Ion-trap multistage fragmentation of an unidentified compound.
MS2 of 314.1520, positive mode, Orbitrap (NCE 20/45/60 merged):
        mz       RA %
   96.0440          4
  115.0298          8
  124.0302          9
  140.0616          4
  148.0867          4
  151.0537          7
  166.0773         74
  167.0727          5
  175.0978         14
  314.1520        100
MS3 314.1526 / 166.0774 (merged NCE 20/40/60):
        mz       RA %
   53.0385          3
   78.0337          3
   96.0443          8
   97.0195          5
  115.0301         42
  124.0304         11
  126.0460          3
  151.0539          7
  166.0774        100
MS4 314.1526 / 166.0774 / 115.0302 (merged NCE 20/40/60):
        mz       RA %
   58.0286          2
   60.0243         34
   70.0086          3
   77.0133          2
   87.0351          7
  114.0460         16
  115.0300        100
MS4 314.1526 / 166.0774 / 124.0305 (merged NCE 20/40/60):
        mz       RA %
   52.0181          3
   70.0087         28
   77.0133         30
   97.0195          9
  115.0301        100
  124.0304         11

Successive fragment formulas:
C15H17FN7+, minus C7H8N4 gives C8H9FN3+, minus C3H6 gives C5H3FN3+
Ionized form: [M+H]+. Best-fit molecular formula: C15H16FN7. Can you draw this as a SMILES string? c1nc(N2CCN(c3cc(C)nc4ccnn34)CC2)ncc1F.
